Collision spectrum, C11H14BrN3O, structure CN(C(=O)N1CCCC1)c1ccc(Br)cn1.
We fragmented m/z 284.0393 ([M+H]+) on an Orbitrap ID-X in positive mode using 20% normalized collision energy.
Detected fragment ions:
55.054 <4> <C4H7+>
98.060 <95> <C5H8NO+>
111.092 <46> <C6H11N2+>
173.955 <4>
212.966 <61> <C7H6BrN2O+>
284.039 <100> <C11H15BrN3O+>
